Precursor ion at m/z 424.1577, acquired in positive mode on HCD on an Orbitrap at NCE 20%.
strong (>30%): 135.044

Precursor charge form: [M+H]+. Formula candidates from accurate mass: C24H25NO4S (0.0 ppm), C10H22F4N9O3P (-3.6 ppm), C28H17N5 (+4.8 ppm); 84 CHNOPSFCl formulas within 5 ppm. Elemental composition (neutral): C24H25NO4S. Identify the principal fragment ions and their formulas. 135.044 C8H7O2+. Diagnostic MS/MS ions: 135.044 = methylenedioxybenzyl or methoxybenzoyl. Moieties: ketone; methoxy; aniline nitrogen; thioether; benzene ring. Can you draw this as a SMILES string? COc1ccc(C(=O)CC(Sc2ccccc2N)c2ccc(OC)c(OC)c2)cc1.
